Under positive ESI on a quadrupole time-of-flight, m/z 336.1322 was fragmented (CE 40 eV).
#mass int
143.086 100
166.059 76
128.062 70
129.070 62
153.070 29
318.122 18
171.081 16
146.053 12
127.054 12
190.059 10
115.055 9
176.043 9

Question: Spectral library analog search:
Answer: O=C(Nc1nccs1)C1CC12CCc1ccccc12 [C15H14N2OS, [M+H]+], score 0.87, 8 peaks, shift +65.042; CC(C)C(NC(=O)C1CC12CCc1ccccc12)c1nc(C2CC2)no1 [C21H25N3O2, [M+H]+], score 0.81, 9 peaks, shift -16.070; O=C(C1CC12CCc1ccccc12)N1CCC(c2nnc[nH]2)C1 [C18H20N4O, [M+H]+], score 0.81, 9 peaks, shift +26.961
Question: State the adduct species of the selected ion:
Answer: [M+H]+
Question: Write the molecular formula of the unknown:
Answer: C17H16F3N3O
Question: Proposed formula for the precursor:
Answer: C17H17F3N3O+
Question: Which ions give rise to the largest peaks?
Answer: 166.059 C5H7F3N3+, 143.086 C11H11+, 129.070 C10H9+
Question: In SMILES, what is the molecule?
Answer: O=C(Nc1ccn(CC(F)(F)F)n1)C1CC12CCc1ccccc12
